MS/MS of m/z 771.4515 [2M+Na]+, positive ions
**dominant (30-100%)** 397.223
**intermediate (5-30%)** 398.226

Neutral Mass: 374.2318
Formula: C20H30N4O3
Precursor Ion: C40H60N8NaO6+
Instrument: Bruker timsTOF Pro 2
Collision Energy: 40 eV
Ccs: 269.7
